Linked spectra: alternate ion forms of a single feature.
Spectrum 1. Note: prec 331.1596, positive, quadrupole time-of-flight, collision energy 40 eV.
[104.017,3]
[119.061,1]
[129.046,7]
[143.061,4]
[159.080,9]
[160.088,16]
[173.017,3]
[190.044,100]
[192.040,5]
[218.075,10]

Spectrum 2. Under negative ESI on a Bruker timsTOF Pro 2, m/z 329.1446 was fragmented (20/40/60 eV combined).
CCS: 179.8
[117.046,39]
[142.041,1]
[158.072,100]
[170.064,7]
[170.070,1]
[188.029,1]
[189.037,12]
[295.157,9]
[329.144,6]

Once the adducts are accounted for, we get 330.1523 from 331.1596 as [M+H]+; 330.1519 from 329.1446 as [M-H]-.
{"formula": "C17H22N4OS", "fragments": "from the [M-H]- precursor, 170.064 C8H12NOS-; 158.072 C9H8N3-", "smiles": "n1c(CSC(C)C(=O)NC2CCCC2)nc(N)c2ccccc12"}
